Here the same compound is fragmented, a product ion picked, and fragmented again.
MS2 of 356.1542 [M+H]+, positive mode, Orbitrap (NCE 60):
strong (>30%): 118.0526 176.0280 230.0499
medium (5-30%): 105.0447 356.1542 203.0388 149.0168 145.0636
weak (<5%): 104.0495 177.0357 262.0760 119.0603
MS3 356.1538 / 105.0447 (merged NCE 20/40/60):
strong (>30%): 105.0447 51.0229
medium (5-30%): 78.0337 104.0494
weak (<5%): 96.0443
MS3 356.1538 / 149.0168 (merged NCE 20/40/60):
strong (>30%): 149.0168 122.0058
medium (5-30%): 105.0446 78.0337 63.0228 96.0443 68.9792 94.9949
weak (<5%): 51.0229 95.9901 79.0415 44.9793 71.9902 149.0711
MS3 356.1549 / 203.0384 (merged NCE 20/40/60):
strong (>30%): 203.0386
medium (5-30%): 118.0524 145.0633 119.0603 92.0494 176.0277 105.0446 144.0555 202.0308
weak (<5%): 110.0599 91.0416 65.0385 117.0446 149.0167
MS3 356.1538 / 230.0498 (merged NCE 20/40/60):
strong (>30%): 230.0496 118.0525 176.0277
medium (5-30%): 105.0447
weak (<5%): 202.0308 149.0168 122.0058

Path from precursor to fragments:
C18H22N5OS+, minus C9H15NO gives C9H7N4S+
C18H22N5OS+, minus C8H14O gives C10H8N5S+
{"formula": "C18H21N5OS", "smiles": "c1cncc(-c2cn3nc(N4CCOC5(CCCCC5)C4)sc3n2)c1"}
